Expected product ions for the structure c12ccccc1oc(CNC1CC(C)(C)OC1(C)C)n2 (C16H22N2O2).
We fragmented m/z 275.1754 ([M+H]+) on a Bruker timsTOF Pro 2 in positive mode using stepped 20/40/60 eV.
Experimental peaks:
77.039 14 C6H5+
82.066 7 C5H8N+
93.034 8
100.076 31 C5H10NO+
104.050 25 C7H6N+
109.102 12 C8H13+
120.045 69 C7H6NO+
127.112 7 C8H15O+
132.045 100 C8H6NO+
134.059 10 C8H8NO+
149.071 24 C8H9N2O+
201.103 30 C12H13N2O+
217.134 11 C13H17N2O+
219.113 99 C12H15N2O2+
257.164 7 C16H21N2O+
275.175 38 C16H23N2O2+
